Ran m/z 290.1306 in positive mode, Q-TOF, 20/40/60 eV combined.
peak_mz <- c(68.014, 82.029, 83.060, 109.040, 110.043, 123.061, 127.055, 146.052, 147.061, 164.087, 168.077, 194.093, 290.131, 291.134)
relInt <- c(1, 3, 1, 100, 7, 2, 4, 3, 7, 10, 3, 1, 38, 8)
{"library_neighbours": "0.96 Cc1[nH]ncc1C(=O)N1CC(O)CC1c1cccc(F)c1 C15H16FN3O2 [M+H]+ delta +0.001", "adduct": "[M+H]+", "candidate_formulas": "C15H16FN3O2 (+2.3 ppm), C10H17ClFN7 (+5.3 ppm), C12H20FN3O2S (-9.3 ppm); 25 CHNOPSFCl formulas within 10 ppm", "formula": "C15H16FN3O2", "smiles": "Cc1[nH]ncc1C(=O)N1CC(O)CC1c1ccc(F)cc1"}
